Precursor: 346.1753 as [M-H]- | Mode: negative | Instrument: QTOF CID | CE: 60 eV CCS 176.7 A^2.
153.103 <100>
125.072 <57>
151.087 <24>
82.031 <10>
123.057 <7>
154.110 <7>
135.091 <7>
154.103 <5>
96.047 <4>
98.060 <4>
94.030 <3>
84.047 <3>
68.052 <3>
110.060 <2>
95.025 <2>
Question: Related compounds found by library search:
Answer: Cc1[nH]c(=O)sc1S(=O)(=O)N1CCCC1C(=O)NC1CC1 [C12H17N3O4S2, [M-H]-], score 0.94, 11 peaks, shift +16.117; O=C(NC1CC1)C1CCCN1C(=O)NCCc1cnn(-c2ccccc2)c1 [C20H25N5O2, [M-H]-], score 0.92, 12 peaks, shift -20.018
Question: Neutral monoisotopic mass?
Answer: 347.1821
Question: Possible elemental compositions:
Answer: C9H24F3N9S (-0.5 ppm), C16H24F3N3O2 (+1.5 ppm), C11H25ClF3N7 (+3.9 ppm), C13H25N5O6 (+6.0 ppm), C14H26FN5O2S (+9.9 ppm); 36 CHNOPSFCl formulas within 10 ppm
Question: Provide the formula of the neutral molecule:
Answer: C16H24F3N3O2
Question: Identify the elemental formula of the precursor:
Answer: C16H23F3N3O2-
Question: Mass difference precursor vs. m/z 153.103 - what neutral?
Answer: C8H10F3NO
Question: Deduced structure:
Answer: C1CC(C(=O)NC2CC2)N(C(=O)NC(C2CCCC2)C(F)(F)F)C1
Question: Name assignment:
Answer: N1-(1-cyclopentyl-2,2,2-trifluoroethyl)-N2-cyclopropylpyrrolidine-1,2-dicarboxamide
